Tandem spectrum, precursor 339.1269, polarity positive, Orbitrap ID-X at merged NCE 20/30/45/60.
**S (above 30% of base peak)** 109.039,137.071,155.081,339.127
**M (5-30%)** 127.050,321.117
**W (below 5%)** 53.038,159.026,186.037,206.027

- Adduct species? [M+H]+
- Exact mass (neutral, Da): 338.1201
- Based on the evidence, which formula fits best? C18H18N4OS
- Functional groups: amide, benzene ring, pyrazole, thiazole
- Proposed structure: CCn1nc(C(=O)Nc2nc3c(s2)CCc2ccccc2-3)cc1C
